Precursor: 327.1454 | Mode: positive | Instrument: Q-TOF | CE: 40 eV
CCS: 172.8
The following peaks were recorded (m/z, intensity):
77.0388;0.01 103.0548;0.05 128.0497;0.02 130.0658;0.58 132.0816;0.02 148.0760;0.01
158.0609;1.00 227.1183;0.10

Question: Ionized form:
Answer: [M+H]+
Question: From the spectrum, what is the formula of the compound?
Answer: C17H18N4O3
Question: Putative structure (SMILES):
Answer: n1cc(OC2COCC2NC(=O)c2cccc3c2ccn3C)c[nH]1
